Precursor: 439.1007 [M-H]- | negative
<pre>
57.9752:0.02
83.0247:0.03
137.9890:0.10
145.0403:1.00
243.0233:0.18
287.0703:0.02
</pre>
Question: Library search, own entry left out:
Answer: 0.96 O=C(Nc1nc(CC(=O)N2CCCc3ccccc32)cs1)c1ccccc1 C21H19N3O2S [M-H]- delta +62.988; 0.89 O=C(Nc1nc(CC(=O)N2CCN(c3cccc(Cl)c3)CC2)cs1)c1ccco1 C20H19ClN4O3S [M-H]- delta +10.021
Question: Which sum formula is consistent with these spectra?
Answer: C22H21ClN4O2S
Question: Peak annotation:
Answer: 243.0233 C12H7N2O2S-
Question: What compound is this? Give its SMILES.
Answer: O=C(Nc1nc(CC(=O)N2CCN(c3ccccc3Cl)CC2)cs1)c1ccccc1
Question: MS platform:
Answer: Orbitrap ID-X
Question: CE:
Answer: NCE 60
